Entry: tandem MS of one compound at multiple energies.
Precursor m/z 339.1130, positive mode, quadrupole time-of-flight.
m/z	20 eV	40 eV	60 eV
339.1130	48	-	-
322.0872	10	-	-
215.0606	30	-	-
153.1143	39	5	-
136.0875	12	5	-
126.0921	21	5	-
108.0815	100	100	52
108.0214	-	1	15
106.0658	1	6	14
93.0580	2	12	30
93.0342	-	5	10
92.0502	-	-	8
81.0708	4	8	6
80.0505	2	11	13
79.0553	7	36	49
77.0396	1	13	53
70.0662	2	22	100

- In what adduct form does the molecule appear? [M+H]+
- What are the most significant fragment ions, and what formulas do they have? 215.0606 C7H11N4O2S+, 153.1143 C7H13N4+, 136.0875 C7H10N3+, 79.0553 C6H7+, 77.0396 C6H5+
- Give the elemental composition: C14H18N4O4S
- Connectivity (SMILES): COc1cccc(O)c1S(=O)(=O)NCc1cn(C2CCC2)nn1
